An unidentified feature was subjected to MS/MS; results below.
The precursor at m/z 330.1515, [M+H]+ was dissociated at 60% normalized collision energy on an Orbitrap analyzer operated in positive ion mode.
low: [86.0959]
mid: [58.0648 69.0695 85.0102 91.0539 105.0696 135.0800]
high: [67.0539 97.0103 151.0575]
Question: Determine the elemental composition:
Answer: C19H23NO2S
Question: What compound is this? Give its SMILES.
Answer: Cc1ccc(-c2ccc(S(=O)(=O)N3CCCCCC3)cc2)cc1
